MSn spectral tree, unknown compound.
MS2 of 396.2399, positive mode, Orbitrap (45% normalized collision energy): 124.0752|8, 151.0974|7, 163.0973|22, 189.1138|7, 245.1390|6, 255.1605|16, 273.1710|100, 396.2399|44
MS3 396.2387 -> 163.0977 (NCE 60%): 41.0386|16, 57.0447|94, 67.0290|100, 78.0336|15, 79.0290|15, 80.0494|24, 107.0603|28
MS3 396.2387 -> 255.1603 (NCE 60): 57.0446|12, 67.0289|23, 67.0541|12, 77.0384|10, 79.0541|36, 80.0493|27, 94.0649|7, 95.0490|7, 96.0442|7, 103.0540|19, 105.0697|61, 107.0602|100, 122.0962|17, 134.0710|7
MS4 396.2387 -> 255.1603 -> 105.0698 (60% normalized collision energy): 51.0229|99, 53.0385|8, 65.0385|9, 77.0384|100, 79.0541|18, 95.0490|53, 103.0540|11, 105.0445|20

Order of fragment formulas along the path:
C22H30N5O2+ -(C14H19NO2)-> C8H11N4+
C22H30N5O2+ -(C7H11NO2)-> C15H19N4+ -(C7H10N4)-> C8H9+
How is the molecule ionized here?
[M+H]+
Based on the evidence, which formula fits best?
C22H29N5O2
Annotated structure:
COc1cccc(NC(=O)CCC2CCN(c3cc(NC4CC4)ncn3)CC2)c1
Q: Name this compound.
3-{1-[6-(cyclopropylamino)pyrimidin-4-yl]piperidin-4-yl}-N-(3-methoxyphenyl)propanamide
